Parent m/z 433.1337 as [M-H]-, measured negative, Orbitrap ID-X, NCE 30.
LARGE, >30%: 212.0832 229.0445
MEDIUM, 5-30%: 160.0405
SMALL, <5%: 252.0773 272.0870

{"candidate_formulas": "C17H29F3O5S2 (+0.3 ppm), C23H22N4O3S (-0.7 ppm), C15H29ClF2N4O2S2 (+4.9 ppm); 112 CHNOPSFCl formulas within 5 ppm", "formula": "C23H22N4O3S", "smiles": "O=C(CNC(=O)c1ccccc1)NCCSc1ccc(C(=O)Nc2ccccc2)cn1", "name": "N-PHENYL-6-({2-[2-(PHENYLFORMAMIDO)ACETAMIDO]ETHYL}SULFANYL)PYRIDINE-3-CARBOXAMIDE"}
